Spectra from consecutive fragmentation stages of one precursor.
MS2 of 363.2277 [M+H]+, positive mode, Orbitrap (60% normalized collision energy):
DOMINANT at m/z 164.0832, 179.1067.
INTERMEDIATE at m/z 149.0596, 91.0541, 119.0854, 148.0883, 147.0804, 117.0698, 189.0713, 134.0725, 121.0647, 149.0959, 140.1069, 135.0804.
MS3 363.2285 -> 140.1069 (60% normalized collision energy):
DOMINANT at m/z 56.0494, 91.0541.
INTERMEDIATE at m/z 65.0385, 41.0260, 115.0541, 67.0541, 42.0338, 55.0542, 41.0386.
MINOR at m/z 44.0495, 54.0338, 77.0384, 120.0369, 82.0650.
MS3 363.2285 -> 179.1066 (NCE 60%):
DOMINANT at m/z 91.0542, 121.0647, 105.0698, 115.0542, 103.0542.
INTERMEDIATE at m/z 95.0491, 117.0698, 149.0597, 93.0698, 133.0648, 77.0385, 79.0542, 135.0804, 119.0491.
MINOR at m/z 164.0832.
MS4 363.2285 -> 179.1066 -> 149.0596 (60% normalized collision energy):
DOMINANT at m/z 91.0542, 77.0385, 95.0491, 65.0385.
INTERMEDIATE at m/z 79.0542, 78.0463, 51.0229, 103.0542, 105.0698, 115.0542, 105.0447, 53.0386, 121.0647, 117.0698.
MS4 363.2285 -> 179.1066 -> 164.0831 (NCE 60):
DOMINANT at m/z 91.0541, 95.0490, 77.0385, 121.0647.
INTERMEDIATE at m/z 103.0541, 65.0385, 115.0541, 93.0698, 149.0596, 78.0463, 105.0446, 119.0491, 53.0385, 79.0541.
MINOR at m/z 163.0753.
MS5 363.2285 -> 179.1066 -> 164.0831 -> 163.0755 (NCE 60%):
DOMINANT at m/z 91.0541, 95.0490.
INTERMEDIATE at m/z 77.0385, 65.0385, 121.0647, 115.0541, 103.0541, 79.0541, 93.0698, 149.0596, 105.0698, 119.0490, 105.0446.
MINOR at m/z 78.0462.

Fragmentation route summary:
C20H31N2O4+ -(C12H17NO3)-> C8H14NO+
C20H31N2O4+ -(C9H16N2O2)-> C11H15O2+ -(C2H6)-> C9H9O2+
C20H31N2O4+ -(C9H16N2O2)-> C11H15O2+ -(CH3)-> C10H12O2+ -(H)-> C10H11O2+
1. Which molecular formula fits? C20H30N2O4
2. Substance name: N-[1-(4,5-dimethoxy-2-methylphenyl)ethyl]-2-{5-oxa-8-azaspiro[3.5]nonan-8-yl}acetamide
3. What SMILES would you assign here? COc1cc(C)c(C(C)NC(=O)CN2CCOC3(CCC3)C2)cc1OC
